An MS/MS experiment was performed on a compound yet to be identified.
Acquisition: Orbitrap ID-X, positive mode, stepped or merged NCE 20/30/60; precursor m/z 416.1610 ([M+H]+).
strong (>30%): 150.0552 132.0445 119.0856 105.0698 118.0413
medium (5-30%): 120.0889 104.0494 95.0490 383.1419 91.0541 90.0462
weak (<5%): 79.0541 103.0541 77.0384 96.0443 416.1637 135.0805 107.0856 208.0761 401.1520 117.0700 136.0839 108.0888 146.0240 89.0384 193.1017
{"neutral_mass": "415.1532", "precursor_ion": "C24H22N3O4+", "fragments": "150.0552 C8H8NO2+, 132.0445 C8H6NO+, 105.0698 C8H9+", "diagnostic_ions": "91.0541 = benzyl/tropylium, 77.0384 = phenyl", "formula": "C24H21N3O4", "rdbe": "16", "groups": "amide, benzene ring, pyrimidine", "smiles": "O=C(NO)c1ccc(Cn2c(=O)n(CCc3ccccc3)c(=O)c3ccccc32)cc1"}
